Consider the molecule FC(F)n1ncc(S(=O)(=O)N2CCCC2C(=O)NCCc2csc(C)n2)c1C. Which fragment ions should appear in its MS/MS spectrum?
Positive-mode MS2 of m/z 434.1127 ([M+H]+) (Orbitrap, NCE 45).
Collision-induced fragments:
{70.065, 17%} (C4H8N+)
{85.010, 8%}
{126.037, 21%}
{153.048, 3%}
{195.003, 100%}
{214.063, 2%} (C8H12N3O2S+)
{264.061, 63%}
{312.079, 3%}
